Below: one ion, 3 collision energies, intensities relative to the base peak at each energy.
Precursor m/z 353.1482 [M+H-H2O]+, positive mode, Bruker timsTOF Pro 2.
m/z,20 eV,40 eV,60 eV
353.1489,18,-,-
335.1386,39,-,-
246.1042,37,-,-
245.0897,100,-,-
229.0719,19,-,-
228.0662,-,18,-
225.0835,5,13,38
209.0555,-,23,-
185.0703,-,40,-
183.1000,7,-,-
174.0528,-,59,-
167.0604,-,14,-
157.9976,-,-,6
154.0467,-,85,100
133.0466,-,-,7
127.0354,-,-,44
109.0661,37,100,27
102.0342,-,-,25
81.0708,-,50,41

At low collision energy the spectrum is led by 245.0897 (C11H12F3N2O+); at high energy, 154.0467 (C8H6F2N+) takes over.
1. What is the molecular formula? C18H21F3N2O3
2. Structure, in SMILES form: C1(=O)C(NC(=O)CC2(O)CCCC2)CCN1c1ccccc1C(F)(F)F
3. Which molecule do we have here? 2-(1-hydroxycyclopentyl)-N-{2-oxo-1-[2-(trifluoromethyl)phenyl]pyrrolidin-3-yl}acetamide
